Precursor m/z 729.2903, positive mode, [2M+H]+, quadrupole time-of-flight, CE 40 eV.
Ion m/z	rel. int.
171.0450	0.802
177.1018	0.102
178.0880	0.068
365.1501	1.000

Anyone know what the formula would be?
C21H20N2O4
What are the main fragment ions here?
365.1501 C21H21N2O4+; 178.0880 C10H12NO2+; 177.1018 C10H13N2O+; 171.0450 C11H7O2+
Write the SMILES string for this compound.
O=C(NC1CCN(C(=O)c2ccco2)CC1)c1cc(O)c2ccccc2c1
Compound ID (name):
N-[1-(furan-2-carbonyl)piperidin-4-yl]-4-hydroxynaphthalene-2-carboxamide
